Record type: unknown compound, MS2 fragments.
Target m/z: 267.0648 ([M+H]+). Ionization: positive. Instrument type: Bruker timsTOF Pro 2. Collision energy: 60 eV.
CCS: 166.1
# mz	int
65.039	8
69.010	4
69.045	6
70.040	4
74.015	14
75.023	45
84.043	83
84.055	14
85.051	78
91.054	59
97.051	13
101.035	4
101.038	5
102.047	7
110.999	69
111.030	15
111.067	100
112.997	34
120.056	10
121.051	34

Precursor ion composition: C11H12ClN4O2+
Which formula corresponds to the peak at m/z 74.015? C6H2+
Molecular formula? C11H11ClN4O2
Double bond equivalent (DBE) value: 8
Output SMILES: C(C)(Oc1cccc(Cl)c1)C(=O)Nc1nnc[nH]1
